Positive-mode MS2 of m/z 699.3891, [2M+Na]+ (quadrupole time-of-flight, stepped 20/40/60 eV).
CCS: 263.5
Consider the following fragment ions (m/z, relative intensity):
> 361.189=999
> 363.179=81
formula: C21H26N2O2
